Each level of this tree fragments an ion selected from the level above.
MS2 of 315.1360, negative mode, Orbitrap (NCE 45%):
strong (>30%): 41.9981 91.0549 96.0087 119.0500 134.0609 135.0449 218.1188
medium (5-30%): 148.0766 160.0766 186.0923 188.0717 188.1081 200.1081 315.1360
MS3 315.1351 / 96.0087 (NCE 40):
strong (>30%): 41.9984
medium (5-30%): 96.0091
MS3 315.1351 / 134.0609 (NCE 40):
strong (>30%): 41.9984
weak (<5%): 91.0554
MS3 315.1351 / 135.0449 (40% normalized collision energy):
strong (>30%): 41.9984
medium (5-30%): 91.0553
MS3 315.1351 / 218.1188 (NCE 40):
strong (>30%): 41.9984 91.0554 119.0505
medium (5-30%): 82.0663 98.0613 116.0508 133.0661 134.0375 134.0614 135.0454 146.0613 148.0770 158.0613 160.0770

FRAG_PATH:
C17H19N2O4-, minus C13H17NO2 gives C4H2NO2-
C17H19N2O4-, minus C9H11NO3 gives C8H8NO-
C17H19N2O4-, minus C4H3NO2 gives C13H16NO2-
ADDUCT	[M-H]-
FORMULA	C17H20N2O4
NAME	3-({4-[(2R)-2-(hydroxymethyl)pyrrolidine-1-carbonyl]phenyl}methyl)pyrrolidine-2,5-dione
SMILES	O=C1CC(Cc2ccc(C(=O)N3CCCC3CO)cc2)C(=O)N1
